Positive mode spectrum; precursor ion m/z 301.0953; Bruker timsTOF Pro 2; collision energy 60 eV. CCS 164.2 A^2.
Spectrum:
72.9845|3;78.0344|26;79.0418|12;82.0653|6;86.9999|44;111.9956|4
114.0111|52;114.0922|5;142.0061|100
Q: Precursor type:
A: [M+H]+
Q: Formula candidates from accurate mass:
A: C13H17ClN2O4 (+1.1 ppm), C13H20Cl2F2O (+7.0 ppm), C13H17ClF4O (-7.9 ppm), C14H20O3S2 (+8.8 ppm), C14H15F3N2S (-9.3 ppm); 49 CHNOPSFCl formulas within 10 ppm
Q: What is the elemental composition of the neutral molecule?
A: C13H17ClN2O4
Q: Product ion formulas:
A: 142.0061 C6H5ClNO+; 114.0111 C5H5ClN+; 78.0344 C5H4N+
Q: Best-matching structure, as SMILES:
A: N1(C(=O)c2cc(Cl)cn2C)CCCC1(COC)C(=O)O
